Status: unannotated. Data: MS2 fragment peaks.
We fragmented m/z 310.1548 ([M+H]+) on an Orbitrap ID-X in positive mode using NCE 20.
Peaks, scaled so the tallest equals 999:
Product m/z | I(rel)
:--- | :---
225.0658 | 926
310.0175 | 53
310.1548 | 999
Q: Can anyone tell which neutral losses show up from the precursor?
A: C5H11N (piperidine) to 225.0658
Q: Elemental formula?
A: C18H19N3O2
Q: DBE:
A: 11
Q: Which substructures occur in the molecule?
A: amide, benzene ring, pyridine, piperidine
Q: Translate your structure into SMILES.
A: O=C(Nc1cccc(C(=O)N2CCCCC2)c1)c1ccncc1
